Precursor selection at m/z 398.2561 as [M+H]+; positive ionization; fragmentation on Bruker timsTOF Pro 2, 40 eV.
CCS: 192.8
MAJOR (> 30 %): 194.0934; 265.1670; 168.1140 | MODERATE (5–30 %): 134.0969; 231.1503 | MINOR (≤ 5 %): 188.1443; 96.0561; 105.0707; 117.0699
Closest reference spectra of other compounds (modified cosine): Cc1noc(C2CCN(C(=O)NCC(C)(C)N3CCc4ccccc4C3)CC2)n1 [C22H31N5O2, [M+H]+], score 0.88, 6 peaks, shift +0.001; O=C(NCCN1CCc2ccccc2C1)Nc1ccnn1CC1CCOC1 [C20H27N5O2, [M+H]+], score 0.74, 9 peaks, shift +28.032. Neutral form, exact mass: 397.2478. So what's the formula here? C22H31N5O2. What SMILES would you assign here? CC(C)(CNC(=O)Nc1ccnn1CC1CCOC1)N1CCc2ccccc2C1.
